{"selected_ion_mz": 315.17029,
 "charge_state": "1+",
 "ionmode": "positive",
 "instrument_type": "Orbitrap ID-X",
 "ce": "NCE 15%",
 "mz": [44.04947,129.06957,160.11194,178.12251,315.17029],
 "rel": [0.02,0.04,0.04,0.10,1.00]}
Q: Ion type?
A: [M+H]+
Q: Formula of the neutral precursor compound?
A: C18H22N2O3
Q: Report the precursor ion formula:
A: C18H23N2O3+
Q: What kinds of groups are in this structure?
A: amide, benzene ring
Q: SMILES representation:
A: Cc1noc(C)c1CC(=O)N(C)CC1Cc2ccccc2CO1
